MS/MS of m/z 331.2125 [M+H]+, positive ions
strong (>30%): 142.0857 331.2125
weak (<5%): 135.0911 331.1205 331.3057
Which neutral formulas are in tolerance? C18H26N4O2 (-1.1 ppm), C13H27ClN8 (+1.5 ppm), C17H30O6 (+3.0 ppm), C11H26N10S (-3.1 ppm); 12 CHNOPSFCl formulas within 5 ppm. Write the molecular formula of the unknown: C18H26N4O2. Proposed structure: O1CCC(=O)N(CCN2CCC3CN(c4ccccn4)CC32)CC1. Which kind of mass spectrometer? Orbitrap ID-X. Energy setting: NCE 20.
